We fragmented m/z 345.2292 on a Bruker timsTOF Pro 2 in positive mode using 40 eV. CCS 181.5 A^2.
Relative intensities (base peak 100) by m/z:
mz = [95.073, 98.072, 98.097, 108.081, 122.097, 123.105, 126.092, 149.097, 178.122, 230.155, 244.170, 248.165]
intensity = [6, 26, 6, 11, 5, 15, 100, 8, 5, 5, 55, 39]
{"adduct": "[M+H]+", "fragments": "248.165 C15H22NO2+; 244.170 C16H22NO+; 149.097 C10H13O+; 126.092 C7H12NO+; 123.105 C8H13N+; 108.081 C7H10N+; 98.097 C6H12N+; 98.072 C4H8N3+", "formula": "C19H28N4O2", "smiles": "Cc1ccc(C)c(OCCN2CCCC(O)(Cc3nncn3C)C2)c1"}
